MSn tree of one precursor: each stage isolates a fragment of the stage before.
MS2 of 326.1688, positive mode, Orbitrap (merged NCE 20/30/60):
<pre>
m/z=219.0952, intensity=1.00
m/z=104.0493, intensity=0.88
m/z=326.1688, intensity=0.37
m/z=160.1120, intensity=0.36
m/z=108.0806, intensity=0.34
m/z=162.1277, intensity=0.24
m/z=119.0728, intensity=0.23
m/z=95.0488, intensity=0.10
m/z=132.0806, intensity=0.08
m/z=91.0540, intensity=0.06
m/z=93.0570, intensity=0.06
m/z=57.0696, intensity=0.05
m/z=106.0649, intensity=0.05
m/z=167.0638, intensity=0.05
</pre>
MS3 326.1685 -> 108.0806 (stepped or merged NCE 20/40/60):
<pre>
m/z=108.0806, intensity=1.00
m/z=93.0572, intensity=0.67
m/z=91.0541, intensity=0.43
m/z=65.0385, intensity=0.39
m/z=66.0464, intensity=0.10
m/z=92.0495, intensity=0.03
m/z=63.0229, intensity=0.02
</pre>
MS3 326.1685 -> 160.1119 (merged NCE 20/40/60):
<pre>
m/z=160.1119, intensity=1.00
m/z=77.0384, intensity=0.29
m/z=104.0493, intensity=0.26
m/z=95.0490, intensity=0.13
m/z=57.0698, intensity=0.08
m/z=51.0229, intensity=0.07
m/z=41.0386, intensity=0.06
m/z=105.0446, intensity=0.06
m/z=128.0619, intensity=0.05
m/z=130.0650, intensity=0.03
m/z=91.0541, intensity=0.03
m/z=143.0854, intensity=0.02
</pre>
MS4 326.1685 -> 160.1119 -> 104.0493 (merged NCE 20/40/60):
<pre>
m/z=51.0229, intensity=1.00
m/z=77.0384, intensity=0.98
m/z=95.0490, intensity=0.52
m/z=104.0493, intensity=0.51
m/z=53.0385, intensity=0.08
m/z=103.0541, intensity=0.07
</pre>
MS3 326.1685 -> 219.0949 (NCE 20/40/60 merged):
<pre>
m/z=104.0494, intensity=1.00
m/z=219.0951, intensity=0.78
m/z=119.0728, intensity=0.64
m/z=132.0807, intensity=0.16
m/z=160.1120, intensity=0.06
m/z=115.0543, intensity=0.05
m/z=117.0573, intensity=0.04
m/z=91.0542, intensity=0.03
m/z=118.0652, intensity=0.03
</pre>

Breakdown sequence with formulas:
C19H24N3S+ -(C12H14N2S)-> C7H10N+
C19H24N3S+ -(C8H10N2S)-> C11H14N+ -(C4H8)-> C7H6N+
C19H24N3S+ -(C7H9N)-> C12H15N2S+
Question: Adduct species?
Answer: [M+H]+
Question: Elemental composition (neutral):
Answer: C19H23N3S
Question: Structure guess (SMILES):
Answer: CCCCC(=NNC(=S)Nc1cccc(C)c1)c1ccccc1
